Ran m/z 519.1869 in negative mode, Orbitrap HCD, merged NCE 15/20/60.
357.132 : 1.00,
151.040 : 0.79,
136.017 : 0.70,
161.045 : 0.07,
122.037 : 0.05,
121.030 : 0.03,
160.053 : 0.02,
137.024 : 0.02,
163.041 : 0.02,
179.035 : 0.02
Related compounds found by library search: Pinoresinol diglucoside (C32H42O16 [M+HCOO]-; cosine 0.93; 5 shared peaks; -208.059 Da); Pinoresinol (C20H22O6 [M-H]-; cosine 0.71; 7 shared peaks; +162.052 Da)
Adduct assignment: [M-H]-
Theoretical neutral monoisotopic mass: 520.1945
What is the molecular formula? C26H32O11
Equivalents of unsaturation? 11
Is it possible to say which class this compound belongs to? Lignans, neolignans and related compounds > Lignan glycosides
Which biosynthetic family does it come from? Shikimates and Phenylpropanoids; Lignans; Furofuranoid lignans
Identify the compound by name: Symplocosin
Putative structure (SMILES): COc1cc(C2OCC3C(c4ccc(OC5OC(CO)C(O)C(O)C5O)c(OC)c4)OCC23)ccc1O
Which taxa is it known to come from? Cistanche tubulosa, Cistanche phelypaea, Balanophora japonica, among others
